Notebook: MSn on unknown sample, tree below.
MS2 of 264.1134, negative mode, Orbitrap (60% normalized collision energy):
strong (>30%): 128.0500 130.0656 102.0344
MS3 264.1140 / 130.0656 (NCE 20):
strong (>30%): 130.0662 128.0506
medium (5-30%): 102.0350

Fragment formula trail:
C16H14N3O-, minus C7H6N2O gives C9H8N-
{"adduct": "[M-H]-", "formula": "C16H15N3O", "smiles": "Cc1ccncc1NC(=O)C(C)c1cccc(C#N)c1"}
